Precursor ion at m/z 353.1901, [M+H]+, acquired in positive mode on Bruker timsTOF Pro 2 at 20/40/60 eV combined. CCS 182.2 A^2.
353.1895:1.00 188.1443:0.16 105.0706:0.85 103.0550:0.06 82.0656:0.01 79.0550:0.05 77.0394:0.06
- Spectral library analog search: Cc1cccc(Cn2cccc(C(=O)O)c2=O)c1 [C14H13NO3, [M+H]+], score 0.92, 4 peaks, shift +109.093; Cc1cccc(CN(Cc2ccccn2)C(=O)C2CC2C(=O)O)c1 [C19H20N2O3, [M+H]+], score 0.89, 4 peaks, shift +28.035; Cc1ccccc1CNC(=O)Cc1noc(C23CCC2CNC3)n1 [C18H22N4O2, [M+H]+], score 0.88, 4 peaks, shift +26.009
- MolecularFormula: C18H28N2O3S
- What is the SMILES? C1CCC(CS(=O)(=O)NC2CCN(Cc3ccccc3C)CC2)O1
